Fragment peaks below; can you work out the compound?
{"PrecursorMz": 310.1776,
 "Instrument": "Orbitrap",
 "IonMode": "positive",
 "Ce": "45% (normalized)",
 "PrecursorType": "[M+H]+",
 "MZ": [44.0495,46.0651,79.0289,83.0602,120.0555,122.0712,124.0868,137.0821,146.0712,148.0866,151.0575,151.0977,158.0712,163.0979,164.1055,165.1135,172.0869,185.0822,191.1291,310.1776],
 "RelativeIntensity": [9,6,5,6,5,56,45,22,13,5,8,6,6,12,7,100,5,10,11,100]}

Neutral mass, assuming [M+H]+: 310.1776 - 1.0073 = 309.1703 Da.
Against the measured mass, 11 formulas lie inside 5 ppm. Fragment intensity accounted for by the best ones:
C16H19N7 +0.4 ppm, 98%
C8H20F5N7 +0.9 ppm, 11%
C13H20FN7O -3.3 ppm, 95%
C15H23N3O4 +4.7 ppm, 44%
Since C16H19N7 explains more fragment intensity than any rival, it was chosen (+0.4 ppm, RDBE 11).
Main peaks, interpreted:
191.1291 C10H15N4+, loss of C6H5N3
185.0822 C10H9N4+, loss of C6H11N3
165.1135 C8H13N4+, loss of C8H7N3
163.0979 C8H11N4+, loss of C8H9N3
146.0712 C8H8N3+, loss of C8H12N4
137.0821 C6H9N4+, loss of C10H11N3
124.0868 C6H10N3+, loss of C10H10N4
122.0712 C6H8N3+, loss of C10H12N4
44.0495 C2H6N+, loss of C14H14N6
Structure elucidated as CN(C)c1ccc(N2CCN(c3cnccc3C#N)CC2)nn1; its formula is C16H19N7.
